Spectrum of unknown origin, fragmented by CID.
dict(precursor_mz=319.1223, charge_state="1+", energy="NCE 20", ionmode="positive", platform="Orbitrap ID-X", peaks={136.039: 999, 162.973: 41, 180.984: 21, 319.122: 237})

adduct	[M+H]+
neutral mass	318.1150
formula	C15H18N4O2S
smiles	COc1ccc(C(=O)N2CCN(c3nc(C)cs3)CC2)cn1
